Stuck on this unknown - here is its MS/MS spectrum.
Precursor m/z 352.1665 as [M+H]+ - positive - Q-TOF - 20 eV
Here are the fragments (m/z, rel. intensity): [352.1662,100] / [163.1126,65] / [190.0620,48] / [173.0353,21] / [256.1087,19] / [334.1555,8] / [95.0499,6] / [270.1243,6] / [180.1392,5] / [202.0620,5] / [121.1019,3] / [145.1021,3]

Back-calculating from [M+H]+, 352.1665 - 1.0073 yields a neutral mass of 351.1592 Da.
10 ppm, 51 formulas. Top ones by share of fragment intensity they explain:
C13H21N9OS +0.7 ppm, 100%
C18H26NO4P -2.1 ppm, 100%
C19H26ClNO3 -2.6 ppm, 100%
C20H21N3O3 +2.7 ppm, 100%
C15H22ClN7O +5.1 ppm, 100%
Candidate C20H21N3O3 preferred (+2.7 ppm, RDBE 12); candidates such as C13H21N9OS achieve the same coverage only with more heteroatom kinds.
My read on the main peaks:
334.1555 C20H20N3O2+, loss of water (H2O)
256.1087 C14H14N3O2+, loss of C6H8O
190.0620 C9H8N3O2+, loss of C11H14O
173.0353 C9H5N2O2+, loss of C11H17NO
163.1126 C11H15O+, loss of C9H7N3O2
Cleavage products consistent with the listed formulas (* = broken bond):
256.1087 *CCCCCN(*)C(=O)c1n[nH]c2ccccc2c1=O
190.0620 *N(*)C(=O)c1n[nH]c2ccccc2c1=O
173.0353 *C(=O)c1n[nH]c2ccccc2c1=O
163.1126 *CCCCCC(*)c1ccc(C)o1
Compound: Cc1ccc(C2CCCCCN2C(=O)c2n[nH]c3ccccc3c2=O)o1; Formula: C20H21N3O3
